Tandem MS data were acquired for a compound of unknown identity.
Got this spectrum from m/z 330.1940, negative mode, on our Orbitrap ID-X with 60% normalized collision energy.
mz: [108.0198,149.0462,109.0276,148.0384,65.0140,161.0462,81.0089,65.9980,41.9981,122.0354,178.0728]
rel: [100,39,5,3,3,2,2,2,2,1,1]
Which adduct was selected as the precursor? [M-H]-
Top-ranked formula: C17H25N5O2
Deduced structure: CC(C)C1CCC(C(=O)NCCc2nnc3c(=O)[nH]ccn23)CC1
Substance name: (1r,4r)-N-(2-{8-oxo-7H,8H-[1,2,4]triazolo[4,3-a]pyrazin-3-yl}ethyl)-4-(propan-2-yl)cyclohexane-1-carboxamide
